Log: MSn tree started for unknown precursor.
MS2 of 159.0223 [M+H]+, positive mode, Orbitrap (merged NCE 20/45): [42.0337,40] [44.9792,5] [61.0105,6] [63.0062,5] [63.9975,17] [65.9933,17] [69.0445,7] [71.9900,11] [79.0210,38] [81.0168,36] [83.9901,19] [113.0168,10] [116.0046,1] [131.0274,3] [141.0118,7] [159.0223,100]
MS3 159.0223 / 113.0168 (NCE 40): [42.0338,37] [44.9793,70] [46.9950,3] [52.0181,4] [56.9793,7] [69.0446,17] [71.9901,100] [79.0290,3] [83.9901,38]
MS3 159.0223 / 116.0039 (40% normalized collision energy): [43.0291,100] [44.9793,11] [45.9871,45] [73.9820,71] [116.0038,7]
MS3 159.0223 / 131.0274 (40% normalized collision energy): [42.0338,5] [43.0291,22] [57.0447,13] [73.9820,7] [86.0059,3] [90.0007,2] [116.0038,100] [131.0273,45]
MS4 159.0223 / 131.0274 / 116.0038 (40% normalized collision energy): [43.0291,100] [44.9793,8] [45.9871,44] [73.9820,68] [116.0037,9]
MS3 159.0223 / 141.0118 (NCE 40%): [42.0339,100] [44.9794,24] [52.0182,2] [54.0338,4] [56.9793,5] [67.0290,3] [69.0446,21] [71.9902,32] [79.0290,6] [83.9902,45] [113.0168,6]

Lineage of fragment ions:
C5H7N2O2S+, minus CH2O2 gives C4H5N2S+
C5H7N2O2S+, minus C2H3O gives C3H4N2OS+
C5H7N2O2S+, minus CO gives C4H7N2OS+, minus CH3 gives C3H4N2OS+
C5H7N2O2S+, minus H2O gives C5H5N2OS+
{"formula": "C5H6N2O2S", "smiles": "CNc1nc(C(=O)O)cs1"}
